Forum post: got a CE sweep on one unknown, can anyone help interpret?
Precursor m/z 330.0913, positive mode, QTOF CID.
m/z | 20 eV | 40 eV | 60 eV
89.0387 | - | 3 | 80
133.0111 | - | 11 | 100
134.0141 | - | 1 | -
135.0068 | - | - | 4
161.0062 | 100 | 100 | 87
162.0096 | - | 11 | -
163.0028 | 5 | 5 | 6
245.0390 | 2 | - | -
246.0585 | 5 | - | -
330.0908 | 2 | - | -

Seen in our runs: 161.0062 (C9H5OS+) tops the low-energy scan, 133.0111 (C8H5S+) tops the high-energy scan.
Precursor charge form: [M+H]+. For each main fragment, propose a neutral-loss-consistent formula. 161.0062 C9H5OS+; 133.0111 C8H5S+. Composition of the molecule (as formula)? C16H15N3O3S. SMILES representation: C1(c2nnc(C)o2)COCCN1C(=O)c1cc2ccccc2s1.
